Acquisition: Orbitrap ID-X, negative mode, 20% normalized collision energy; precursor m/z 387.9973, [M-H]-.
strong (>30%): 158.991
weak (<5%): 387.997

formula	C16H14Cl2FNO3S
smiles	c1cc(Cl)c(Cl)c(NC(=O)CCCS(=O)(=O)c2ccc(F)cc2)c1
